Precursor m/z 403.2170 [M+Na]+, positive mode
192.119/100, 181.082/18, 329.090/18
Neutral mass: 380.2275
Formula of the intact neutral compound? C21H30F2N2O2
Major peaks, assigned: 192.119 C12H15FN+; 181.082 C11H11F2+
Calculate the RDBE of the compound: 7
Present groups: alcohol; urea; benzene ring; piperidine; aryl fluoride
Top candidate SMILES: Fc1ccccc1C(F)C1CCN(C(=O)NC2CCC(O)(CC)CC2)CC1
Instrument: Bruker timsTOF Pro 2
CE: 40 eV
Collision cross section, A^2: 206.8
